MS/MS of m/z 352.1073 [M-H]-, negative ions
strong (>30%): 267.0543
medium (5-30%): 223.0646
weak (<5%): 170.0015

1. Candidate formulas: C16H20ClN3O4 (+1.0 ppm), C14H16F5N3O2 (-4.8 ppm), C15H15N9S (-7.2 ppm), C19H16FN3O3 (-8.5 ppm); 82 CHNOPSFCl formulas within 10 ppm
2. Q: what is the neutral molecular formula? C16H20ClN3O4
3. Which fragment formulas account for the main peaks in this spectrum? 267.0543 C12H12ClN2O3-; 223.0646 C11H12ClN2O-; 170.0015 C7H5ClNO2-
4. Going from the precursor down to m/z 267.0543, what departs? C4H7NO
5. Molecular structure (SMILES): CC(C)NC(=O)N1CCCC1C(=O)Nc1ccc(Cl)c(C(=O)O)c1
6. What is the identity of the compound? 2-chloro-5-[(2S)-1-[(propan-2-yl)carbamoyl]pyrrolidine-2-amido]benzoic acid
7. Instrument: Bruker timsTOF Pro 2
8. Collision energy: 20 eV
9. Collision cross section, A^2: 184.0
